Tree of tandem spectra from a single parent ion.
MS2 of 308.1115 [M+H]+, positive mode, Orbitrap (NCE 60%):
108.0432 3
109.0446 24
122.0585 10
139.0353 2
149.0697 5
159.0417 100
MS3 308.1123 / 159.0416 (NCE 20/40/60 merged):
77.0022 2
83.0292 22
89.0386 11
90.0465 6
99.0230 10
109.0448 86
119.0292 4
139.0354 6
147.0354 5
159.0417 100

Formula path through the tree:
C14H13F3N5+, minus C6H7N5 gives C8H6F3+
FORMULA	C14H12F3N5
SMILES	Cc1cc(NCc2ccc(C(F)(F)F)cc2)n2ncnc2n1
